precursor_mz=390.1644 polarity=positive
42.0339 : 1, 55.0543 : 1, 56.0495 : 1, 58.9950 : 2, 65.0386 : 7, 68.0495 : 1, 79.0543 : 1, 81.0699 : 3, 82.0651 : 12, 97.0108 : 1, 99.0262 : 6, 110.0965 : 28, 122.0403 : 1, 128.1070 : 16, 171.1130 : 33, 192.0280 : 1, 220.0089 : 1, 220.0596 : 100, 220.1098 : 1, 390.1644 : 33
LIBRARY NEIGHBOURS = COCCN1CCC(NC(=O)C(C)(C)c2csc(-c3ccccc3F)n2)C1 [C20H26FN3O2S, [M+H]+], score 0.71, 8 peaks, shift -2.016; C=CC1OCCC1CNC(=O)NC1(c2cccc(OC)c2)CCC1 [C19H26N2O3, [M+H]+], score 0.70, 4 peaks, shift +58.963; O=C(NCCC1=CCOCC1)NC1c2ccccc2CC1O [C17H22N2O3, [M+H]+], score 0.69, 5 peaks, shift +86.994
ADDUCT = [M+H]+
CANDIDATE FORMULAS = C20H24FN3O2S (-0.5 ppm), C15H27F3NO5P (-2.0 ppm), C15H27F4N3S2 (-2.9 ppm); 49 CHNOPSFCl formulas within 5 ppm
FORMULA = C20H24FN3O2S
NAME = Ibiglustat
SMILES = C1CN2CCC1C(OC(=O)NC(C)(C)c1csc(-c3ccc(F)cc3)n1)C2
INSTRUMENT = Orbitrap ID-X
COLLISION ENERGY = stepped or merged NCE 20/45/60
